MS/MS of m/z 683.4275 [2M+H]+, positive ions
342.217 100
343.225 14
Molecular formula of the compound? C20H27N3O2
Instrument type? Bruker timsTOF Pro 2
CE: 20/40/60 eV combined
CCS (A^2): 244.8
